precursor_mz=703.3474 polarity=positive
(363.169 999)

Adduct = [2M+Na]+
Formula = C20H24N2O3
Fragments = 363.169 C20H24N2NaO3+
Instrument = Bruker timsTOF Pro 2
Collision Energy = 40 eV
Ccs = 270.9
